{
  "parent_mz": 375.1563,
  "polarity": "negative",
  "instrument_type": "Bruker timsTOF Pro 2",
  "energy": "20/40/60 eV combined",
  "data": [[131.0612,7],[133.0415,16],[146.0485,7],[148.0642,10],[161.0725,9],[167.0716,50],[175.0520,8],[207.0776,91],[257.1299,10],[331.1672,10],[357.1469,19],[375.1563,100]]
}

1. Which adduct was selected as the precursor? [M-H]-
2. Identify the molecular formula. C19H24N2O6
3. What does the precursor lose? H2O (water) to 357.1469
4. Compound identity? 1-({[3-methoxy-4-(2-oxo-1,3-oxazolidin-3-yl)phenyl]carbamoyl}methyl)cyclohexane-1-carboxylic acid
5. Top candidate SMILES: C(C(=O)Nc1ccc(N2CCOC2=O)c(OC)c1)C1(C(=O)O)CCCCC1
